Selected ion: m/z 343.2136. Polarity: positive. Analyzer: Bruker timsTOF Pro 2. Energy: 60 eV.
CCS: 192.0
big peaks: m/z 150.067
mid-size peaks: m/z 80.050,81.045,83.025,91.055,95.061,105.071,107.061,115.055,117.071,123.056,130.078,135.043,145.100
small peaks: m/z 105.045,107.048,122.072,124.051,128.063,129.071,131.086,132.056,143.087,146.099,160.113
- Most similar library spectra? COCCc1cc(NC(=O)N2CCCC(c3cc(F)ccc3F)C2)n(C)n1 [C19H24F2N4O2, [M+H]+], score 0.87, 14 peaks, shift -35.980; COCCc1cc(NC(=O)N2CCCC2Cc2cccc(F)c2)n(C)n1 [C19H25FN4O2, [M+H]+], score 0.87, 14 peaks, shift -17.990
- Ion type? [M+H]+
- What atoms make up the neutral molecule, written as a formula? C19H26N4O2
- What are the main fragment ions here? 150.067 C7H8N3O+, 117.071 C9H9+, 115.055 C9H7+, 91.055 C7H7+, 83.025 C3H3N2O+
- Diagnostic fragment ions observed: 91.055 = benzyl/tropylium
- Propose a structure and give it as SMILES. COCCc1cc(NC(=O)N2CCC(c3ccccc3)C2C)n(C)n1
